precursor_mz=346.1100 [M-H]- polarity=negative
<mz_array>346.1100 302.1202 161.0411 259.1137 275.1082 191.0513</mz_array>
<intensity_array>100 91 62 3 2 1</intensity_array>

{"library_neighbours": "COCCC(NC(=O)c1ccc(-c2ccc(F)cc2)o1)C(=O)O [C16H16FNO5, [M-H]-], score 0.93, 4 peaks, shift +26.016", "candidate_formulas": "C18H18FNO5 (+1.1 ppm), C8H17ClF3N9O (-6.9 ppm), C16H17F4NO3 (+8.1 ppm), C12H27Cl2N3O2S (-8.1 ppm); 75 CHNOPSFCl formulas within 10 ppm", "formula": "C18H18FNO5", "fragments": "302.1202 C17H17FNO3-; 161.0411 C10H6FO-", "neutral_losses": "CO2 (carbon dioxide) to 302.1202", "smiles": "c1cc(-c2ccc(C(=O)NC(C(=O)O)C3CCCOC3)o2)ccc1F", "instrument": "Bruker timsTOF Pro 2", "collision_energy": "20 eV", "ccs": "188.4"}
